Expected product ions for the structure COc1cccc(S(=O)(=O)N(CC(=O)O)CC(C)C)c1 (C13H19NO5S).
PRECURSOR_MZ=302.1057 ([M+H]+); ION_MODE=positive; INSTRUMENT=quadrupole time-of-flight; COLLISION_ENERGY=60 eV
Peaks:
mz,intensity,formula
92.0264,100,C6H4O+
77.0389,98,C6H5+
107.0500,18,C7H7O+
63.0233,8,C5H3+
79.0541,4,C6H7+
64.0311,3,C5H4+
86.0965,2,C5H12N+
Collision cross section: 161.1
